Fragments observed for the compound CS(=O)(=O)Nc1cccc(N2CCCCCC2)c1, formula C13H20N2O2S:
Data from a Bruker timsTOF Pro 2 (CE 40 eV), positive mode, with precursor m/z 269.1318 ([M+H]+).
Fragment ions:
strong (>30%): 120.0688 190.1472
medium (5-30%): 93.0575 94.0655 108.0687 121.0762 133.0777 147.0922 199.0543
weak (<5%): 80.0496 107.0608 130.0656 149.1089 161.1082 189.1386 269.1323
Ion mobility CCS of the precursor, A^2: 164.9
